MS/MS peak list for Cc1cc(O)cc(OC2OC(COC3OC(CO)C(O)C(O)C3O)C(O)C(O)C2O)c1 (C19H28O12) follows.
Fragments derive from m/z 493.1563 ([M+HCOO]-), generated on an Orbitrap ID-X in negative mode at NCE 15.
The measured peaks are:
S, > 30 %: 447.1506
M, 5–30 %: 323.0978
